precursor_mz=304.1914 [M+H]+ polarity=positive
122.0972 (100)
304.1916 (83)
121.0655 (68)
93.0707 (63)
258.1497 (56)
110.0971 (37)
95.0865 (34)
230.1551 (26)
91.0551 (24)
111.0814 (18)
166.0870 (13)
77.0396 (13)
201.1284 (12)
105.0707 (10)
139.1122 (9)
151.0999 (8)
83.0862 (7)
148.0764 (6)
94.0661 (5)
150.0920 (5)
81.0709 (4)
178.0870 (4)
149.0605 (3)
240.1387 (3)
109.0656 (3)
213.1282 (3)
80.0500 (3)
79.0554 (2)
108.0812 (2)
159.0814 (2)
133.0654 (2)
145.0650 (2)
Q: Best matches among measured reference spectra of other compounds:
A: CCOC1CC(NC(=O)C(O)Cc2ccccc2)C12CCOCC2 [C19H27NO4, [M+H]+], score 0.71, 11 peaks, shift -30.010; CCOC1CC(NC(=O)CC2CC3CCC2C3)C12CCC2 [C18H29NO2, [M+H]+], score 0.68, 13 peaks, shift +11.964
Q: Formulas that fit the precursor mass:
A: C18H25NO3 (+2.2 ppm), C16H27F2NS (+3.0 ppm), C13H26ClN5O (+5.1 ppm), C15H29NO3S (-8.9 ppm); 12 CHNOPSFCl formulas within 10 ppm
Q: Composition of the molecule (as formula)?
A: C18H25NO3
Q: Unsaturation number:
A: 7
Q: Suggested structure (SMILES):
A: CCOC1CC(NC(=O)COc2ccccc2C)C12CCC2
Q: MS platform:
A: Bruker timsTOF Pro 2
Q: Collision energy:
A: 20 eV
Q: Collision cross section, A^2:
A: 177.4
